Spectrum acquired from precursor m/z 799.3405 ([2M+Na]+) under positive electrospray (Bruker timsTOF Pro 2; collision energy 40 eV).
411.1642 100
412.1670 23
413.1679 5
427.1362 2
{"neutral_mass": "388.1747", "formula": "C19H24N4O5"}
